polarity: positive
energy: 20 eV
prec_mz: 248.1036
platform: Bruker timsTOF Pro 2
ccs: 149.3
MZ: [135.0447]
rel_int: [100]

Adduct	[M+H]+
Candidate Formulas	C12H13N3O3 (+2.6 ppm), C9H17ClF3NO (+5.0 ppm), C6H15F2N3O5 (-6.7 ppm); 14 CHNOPSFCl formulas within 10 ppm
Formula	C12H13N3O3
Fragments	135.0447 C8H7O2+
Diagnostic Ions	135.0447 = methylenedioxybenzyl or methoxybenzoyl
Smiles	CCc1nonc1NC(=O)c1ccccc1OC
Name	N-(4-ethyl-1,2,5-oxadiazol-3-yl)-2-methoxybenzamide
